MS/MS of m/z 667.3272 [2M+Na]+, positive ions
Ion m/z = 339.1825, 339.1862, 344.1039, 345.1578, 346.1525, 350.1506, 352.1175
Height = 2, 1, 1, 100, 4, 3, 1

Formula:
C17H23FN2O3
Instrument:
Bruker timsTOF Pro 2
CE:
20 eV
CCS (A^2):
257.1
